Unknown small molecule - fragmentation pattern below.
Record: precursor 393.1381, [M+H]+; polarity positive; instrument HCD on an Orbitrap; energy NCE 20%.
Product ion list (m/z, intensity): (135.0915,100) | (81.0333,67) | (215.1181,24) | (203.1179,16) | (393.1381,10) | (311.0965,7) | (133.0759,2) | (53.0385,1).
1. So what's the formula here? C21H20N4O2S
2. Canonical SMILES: Cn1nc(CN(Cc2ccco2)C(=O)c2nc3ccccc3s2)c2c1CCC2
